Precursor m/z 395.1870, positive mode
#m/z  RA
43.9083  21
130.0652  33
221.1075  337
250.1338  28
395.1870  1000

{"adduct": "[M+H]+", "formula": "C25H22N4O", "fragments": "221.1075 C15H13N2+, 130.0652 C9H8N+", "smiles": "O=C(Cn1ccc2ccccc21)NC(Cc1ccccc1)c1nc2ccccc2[nH]1", "instrument": "Orbitrap ID-X", "collision_energy": "NCE 20"}
